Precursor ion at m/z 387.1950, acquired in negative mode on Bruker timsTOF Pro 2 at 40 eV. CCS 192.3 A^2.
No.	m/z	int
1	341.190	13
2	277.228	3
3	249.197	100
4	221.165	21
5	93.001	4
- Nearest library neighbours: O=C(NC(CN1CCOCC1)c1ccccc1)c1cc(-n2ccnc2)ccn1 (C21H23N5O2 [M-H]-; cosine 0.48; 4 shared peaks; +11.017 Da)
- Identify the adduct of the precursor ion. [M+HCOO]-
- Anyone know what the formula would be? C17H30N2O3S
- For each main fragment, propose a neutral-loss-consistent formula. 341.190 C17H29N2O3S-; 249.197 C15H25N2O-; 221.165 C13H21N2O-; 93.001 C2H5O2S-
- What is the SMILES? CC(NC(=O)CN1CCS(=O)(=O)C(C)(C)C1)C1CC2CCC1C2
